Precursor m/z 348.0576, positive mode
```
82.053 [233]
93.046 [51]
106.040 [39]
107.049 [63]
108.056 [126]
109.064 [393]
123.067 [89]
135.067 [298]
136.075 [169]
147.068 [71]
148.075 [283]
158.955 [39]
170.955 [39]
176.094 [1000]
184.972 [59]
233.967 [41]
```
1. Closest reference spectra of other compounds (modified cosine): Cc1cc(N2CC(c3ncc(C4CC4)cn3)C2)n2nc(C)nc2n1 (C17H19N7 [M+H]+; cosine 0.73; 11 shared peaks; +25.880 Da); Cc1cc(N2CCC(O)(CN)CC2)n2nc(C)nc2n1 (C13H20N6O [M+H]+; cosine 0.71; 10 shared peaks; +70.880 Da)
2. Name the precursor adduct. [M+H]+
3. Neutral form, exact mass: 347.0494
4. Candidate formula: C13H14BrN7
5. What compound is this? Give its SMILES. Cc1cc(N(C)Cc2ncc(Br)cn2)n2nc(C)nc2n1
6. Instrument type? Bruker timsTOF Pro 2
7. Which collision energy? 60 eV
8. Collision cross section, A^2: 171.0
